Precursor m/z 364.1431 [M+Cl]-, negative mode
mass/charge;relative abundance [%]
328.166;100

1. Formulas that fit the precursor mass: C18H23N3O3 (-0.7 ppm), C9H25FN7O3P (-1.1 ppm), C10H25ClFN7O2 (-1.6 ppm), C12H24N7O2P (+2.4 ppm), C12H29Cl2N5O (-3.7 ppm); 17 CHNOPSFCl formulas within 5 ppm
2. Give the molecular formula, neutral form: C18H23N3O3
3. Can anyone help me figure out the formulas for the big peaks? 328.166 C18H22N3O3-
4. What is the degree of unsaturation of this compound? 9
5. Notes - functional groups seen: amide, methoxy, benzene ring, morpholine, imidazole
6. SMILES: COc1cccc(-c2nc(C(=O)N3CCOCC3(C)C)c(C)[nH]2)c1
7. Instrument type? Orbitrap ID-X
8. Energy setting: NCE 20%
